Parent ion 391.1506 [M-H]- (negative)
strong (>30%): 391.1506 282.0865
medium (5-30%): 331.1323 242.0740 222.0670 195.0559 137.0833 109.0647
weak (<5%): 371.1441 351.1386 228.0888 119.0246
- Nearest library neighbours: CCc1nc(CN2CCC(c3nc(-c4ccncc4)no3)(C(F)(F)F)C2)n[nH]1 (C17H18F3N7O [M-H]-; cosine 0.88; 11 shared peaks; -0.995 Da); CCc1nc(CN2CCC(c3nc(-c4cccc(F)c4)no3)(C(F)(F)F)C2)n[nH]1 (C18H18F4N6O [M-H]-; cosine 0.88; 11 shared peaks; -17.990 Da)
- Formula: C18H19F3N6O
- MS2 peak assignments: 331.1323 C18H15N6O-; 282.0865 C13H11F3N3O-; 242.0740 C13H9FN3O-; 195.0559 C12H7N2O-; 137.0833 C6H9N4-
- Unsaturation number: 11
- Structure, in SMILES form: CCc1nc(CN2CCC(c3nc(-c4ccccc4)no3)(C(F)(F)F)C2)n[nH]1
- Name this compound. 5-{1-[(5-ethyl-1H-1,2,4-triazol-3-yl)methyl]-3-(trifluoromethyl)pyrrolidin-3-yl}-3-phenyl-1,2,4-oxadiazole
- MS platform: Bruker timsTOF Pro 2
- Energy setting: stepped 20/40/60 eV
- CCS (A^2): 188.7
